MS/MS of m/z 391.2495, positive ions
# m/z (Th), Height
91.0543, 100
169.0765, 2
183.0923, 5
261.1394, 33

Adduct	[M+H]+
Formula	C24H30N4O
Diagnostic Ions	91.0543 = benzyl/tropylium
Smiles	Cc1ccc(-c2nn(Cc3ccccc3)cc2CNC2CCOC(CN)C2)cc1
Instrument	Bruker timsTOF Pro 2
Collision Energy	40 eV
Ccs	203.3
